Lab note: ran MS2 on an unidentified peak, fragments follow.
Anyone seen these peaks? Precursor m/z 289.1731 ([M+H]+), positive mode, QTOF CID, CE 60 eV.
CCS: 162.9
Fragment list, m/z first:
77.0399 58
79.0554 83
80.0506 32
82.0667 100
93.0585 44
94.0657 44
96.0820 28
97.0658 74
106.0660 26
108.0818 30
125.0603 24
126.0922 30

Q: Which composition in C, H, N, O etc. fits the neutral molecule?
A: C14H22F2N2O2
Q: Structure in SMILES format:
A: C1NCC2(C(=O)N3CCCC(F)(F)CC3)COCCC12
